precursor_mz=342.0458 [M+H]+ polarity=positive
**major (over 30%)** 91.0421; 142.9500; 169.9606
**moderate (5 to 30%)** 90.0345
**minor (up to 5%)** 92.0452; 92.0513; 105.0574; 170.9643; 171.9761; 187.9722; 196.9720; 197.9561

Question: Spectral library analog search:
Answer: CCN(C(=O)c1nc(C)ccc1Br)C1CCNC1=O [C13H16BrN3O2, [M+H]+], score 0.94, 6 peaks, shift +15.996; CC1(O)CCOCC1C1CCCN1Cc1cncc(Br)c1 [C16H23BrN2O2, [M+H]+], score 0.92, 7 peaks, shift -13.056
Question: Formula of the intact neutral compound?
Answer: C13H16BrN3O3
Question: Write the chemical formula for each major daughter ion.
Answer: 196.9720 C7H6BrN2+; 169.9606 C6H5BrN+; 91.0421 C6H5N+; 90.0345 C6H4N+
Question: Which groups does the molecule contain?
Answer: amide, methoxy, pyridine, aryl bromide
Question: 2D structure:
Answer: COCC(=O)NC1CN(C(=O)c2nc(C)ccc2Br)C1
Question: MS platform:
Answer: Bruker timsTOF Pro 2
Question: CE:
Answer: 60 eV
Question: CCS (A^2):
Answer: 165.8
